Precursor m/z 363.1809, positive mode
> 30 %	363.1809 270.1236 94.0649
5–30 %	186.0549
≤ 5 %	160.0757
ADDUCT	[M+H]+
NEUTRAL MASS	362.1743
FORMULA	C21H22N4O2
FRAGMENTS	270.1236 C15H16N3O2+; 186.0549 C11H8NO2+; 94.0649 C6H8N+
SMILES	COc1ccc2nccc(C(=O)N3CCN(Cc4cccnc4)CC3)c2c1
INSTRUMENT	Orbitrap ID-X
COLLISION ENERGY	20% (normalized)
